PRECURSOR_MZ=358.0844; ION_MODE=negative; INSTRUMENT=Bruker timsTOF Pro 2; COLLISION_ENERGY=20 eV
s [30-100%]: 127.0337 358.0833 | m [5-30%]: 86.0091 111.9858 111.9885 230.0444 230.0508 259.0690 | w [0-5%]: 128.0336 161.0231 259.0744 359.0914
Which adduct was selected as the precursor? [M-H]-. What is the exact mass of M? 359.0915. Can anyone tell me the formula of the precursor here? C15H15F3N3O2S-. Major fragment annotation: 161.0231 C7H4F3O-; 127.0337 C5H7N2S-. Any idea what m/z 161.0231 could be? C7H4F3O-. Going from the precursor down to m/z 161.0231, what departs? C8H11N3OS. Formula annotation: C15H16F3N3O2S. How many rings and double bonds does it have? 8. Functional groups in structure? urea, benzene ring, thiazole, trifluoromethyl. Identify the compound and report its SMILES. Cc1ncc(CNC(=O)NC(C)c2ccc(OC(F)(F)F)cc2)s1. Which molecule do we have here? 3-[(2-methyl-1,3-thiazol-5-yl)methyl]-1-[(1S)-1-[4-(trifluoromethoxy)phenyl]ethyl]urea.
